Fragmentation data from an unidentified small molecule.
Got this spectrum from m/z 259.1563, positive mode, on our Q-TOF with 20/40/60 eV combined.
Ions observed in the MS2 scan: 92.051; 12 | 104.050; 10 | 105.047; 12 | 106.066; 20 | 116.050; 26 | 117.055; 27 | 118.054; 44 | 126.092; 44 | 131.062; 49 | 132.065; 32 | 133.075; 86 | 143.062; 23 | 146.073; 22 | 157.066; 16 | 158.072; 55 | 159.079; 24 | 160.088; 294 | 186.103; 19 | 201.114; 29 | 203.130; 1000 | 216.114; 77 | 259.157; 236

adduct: [M+H]+
formula: C14H18N4O
smiles: CCC(=O)N1CCN(c2cccc3[nH]ncc23)CC1
